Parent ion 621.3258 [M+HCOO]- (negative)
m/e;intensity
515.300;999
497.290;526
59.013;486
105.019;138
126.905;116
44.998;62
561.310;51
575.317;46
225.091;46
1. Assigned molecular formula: C32H48O9
2. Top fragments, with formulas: 515.300 C30H43O7-, 497.290 C30H41O6-, 225.091 C15H13O2-, 59.013 C2H3O2-, 44.998 CHO2-
3. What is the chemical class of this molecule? Lipids and lipid-like molecules > Steroids and steroid derivatives > Steroid lactones
4. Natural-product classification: Terpenoids > Steroids
5. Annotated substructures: ester; lactone; alcohol; methoxy; steroid-type tetracycle
6. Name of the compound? Oleandrin
7. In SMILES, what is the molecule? COC1CC(OC2CCC3(C)C(CCC4C3CCC3(C)C(C5=CC(=O)OC5)C(OC(C)=O)CC43O)C2)OC(C)C1O
8. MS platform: Orbitrap ID-X
9. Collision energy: stepped or merged NCE 15/20/60
